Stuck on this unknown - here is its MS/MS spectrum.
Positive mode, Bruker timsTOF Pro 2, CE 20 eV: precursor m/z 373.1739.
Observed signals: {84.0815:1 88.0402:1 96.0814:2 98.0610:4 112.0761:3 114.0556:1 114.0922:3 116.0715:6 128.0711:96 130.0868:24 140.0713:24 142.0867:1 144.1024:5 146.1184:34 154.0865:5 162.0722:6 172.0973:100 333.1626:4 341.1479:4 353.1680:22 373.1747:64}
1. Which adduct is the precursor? [M+H]+
2. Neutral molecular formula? C18H23F3N2O3
3. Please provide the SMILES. COCC1CN(C(=O)NC2CC2c2ccccc2C(F)(F)F)CC(C)O1
